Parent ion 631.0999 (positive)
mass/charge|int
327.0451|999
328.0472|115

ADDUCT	[2M+Na]+
NEUTRAL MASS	304.0551
FORMULA	C11H16N2O4S2
INSTRUMENT	Bruker timsTOF Pro 2
COLLISION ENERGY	60 eV
CCS	234.7
